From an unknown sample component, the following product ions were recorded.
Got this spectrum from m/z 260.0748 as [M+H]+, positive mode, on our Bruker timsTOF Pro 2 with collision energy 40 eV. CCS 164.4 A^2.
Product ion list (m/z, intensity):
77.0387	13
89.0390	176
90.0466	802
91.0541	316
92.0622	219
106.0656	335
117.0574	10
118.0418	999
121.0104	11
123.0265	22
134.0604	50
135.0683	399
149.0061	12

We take [M+H]+, so the intact neutral weighs 260.0748 - 1.0073 = 259.0675 Da.
Accurate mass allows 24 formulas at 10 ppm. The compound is C14H13NO2S (+3.2 ppm, 9 rings plus double bonds).
Major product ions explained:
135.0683 C8H9NO+, loss of C6H5OS
134.0604 C8H8NO+, loss of C6H6OS
118.0418 C8H6O+, loss of C6H8NOS
106.0656 C7H8N+, loss of C7H6O2S
92.0622 C7H8+, loss of C7H6NO2S
91.0541 C7H7+, loss of C7H7NO2S; benzyl/tropylium
90.0466 C7H6+, loss of C7H8NO2S
89.0390 C7H5+, loss of C7H9NO2S
Substructure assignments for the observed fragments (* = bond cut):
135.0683 *Cc1ccc(C(N)=O)cc1
134.0604 *Cc1ccc(C(N)=O)cc1
118.0418 *Cc1ccc(C(*)=O)cc1
92.0622 *Cc1ccc(*)cc1
Final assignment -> 4-{[(4-hydroxyphenyl)sulfanyl]methyl}benzamide, C14H13NO2S, NC(=O)c1ccc(CSc2ccc(O)cc2)cc1
